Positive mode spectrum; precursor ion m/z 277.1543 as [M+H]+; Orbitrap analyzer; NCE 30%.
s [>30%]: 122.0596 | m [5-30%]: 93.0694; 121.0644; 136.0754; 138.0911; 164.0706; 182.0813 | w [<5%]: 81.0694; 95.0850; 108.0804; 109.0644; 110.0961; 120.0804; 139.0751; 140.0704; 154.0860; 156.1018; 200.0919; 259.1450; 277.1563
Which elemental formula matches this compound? C15H20N2O3
In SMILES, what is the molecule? Cc1cc(C(=O)N2CCC3(CC2)CC3C(=O)O)c(C)[nH]1
